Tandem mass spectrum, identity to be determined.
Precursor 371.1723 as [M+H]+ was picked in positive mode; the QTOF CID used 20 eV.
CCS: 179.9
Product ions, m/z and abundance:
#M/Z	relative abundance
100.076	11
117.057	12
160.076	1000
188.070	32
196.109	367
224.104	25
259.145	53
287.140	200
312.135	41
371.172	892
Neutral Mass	370.1641
Precursor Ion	C19H23N4O4+
Formula	C19H22N4O4
Smiles	COc1ccc2c(ccn2CC(=O)N2CC(OC)CC2c2nnc(C)o2)c1
